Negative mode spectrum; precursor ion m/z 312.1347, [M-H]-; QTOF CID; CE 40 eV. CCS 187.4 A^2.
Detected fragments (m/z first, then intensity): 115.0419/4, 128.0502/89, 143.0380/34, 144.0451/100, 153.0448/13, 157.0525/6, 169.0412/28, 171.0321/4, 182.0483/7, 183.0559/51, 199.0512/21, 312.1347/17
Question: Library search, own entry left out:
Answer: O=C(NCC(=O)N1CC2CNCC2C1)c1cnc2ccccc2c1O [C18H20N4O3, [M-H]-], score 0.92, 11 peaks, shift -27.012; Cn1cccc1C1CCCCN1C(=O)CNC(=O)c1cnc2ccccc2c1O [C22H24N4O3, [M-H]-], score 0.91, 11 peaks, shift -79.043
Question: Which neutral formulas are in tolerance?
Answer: C12H28ClN3S2 (+2.1 ppm), C17H19N3O3 (-2.1 ppm), C14H29Cl2NS (+7.0 ppm); 34 CHNOPSFCl formulas within 10 ppm
Question: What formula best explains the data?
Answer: C17H19N3O3
Question: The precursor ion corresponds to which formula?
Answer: C17H18N3O3-
Question: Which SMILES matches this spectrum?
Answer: C1CN(C(=O)CNC(=O)c2c[nH]c3ccccc3c2=O)CC1C
